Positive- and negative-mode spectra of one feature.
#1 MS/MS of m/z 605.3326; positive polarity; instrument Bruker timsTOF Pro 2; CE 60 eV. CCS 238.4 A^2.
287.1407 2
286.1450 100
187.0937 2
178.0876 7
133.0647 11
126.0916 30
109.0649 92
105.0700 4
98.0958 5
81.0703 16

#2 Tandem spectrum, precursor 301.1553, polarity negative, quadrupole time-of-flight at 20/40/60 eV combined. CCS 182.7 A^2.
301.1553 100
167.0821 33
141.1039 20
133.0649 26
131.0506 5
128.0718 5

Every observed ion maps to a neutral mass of 302.1627 from 605.3326 as [2M+H]+, 302.1626 from 301.1553 as [M-H]-.
Predicted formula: C17H22N2O3
Annotate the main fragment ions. from the [2M+H]+ precursor, 286.1450 C17H20NO3+, 133.0647 C9H9O+, 126.0916 C7H12NO+, 109.0649 C7H9O+, 81.0703 C6H9+
Which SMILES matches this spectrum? NC(=O)C1CCCCC1NC(=O)C1CCOc2ccccc21
What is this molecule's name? N-(2-carbamoylcyclohexyl)-3,4-dihydro-2H-1-benzopyran-4-carboxamide
